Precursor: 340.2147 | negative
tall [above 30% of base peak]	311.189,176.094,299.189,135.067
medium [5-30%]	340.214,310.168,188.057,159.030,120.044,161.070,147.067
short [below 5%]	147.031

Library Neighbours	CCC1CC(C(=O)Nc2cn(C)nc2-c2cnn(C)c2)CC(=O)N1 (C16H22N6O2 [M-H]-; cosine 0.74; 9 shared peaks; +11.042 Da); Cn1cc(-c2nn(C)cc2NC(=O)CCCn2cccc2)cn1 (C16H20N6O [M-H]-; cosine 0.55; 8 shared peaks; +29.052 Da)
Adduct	[M-H]-
Formula	C19H27N5O
Rdbe	9
Smiles	Cn1cc(-c2nn(C)cc2NC(=O)C2CCC3CCCCC3C2)cn1
Instrument	Bruker timsTOF Pro 2
Collision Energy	40 eV
Ccs	192.8
